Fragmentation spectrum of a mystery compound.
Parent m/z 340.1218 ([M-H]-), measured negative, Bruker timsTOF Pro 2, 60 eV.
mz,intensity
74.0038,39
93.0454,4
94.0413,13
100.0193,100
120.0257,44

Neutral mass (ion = [M-H]-): 340.1218 + 1.0073 = 341.1291 Da.
55 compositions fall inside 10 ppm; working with C17H16FN5O2 (+0.8 ppm; RDBE 12).
Key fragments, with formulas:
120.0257 C7H3FN-, loss of C10H12N4O2
100.0193 C7H2N-, loss of C10H13FN4O2
94.0413 C4H4N3-, loss of C13H11FN2O2
93.0454 C5H5N2-, loss of C12H10FN3O2
Identified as N#Cc1cc(C(=O)NC2CCOCC2Nc2ccncn2)ccc1F (molecular formula C17H16FN5O2).
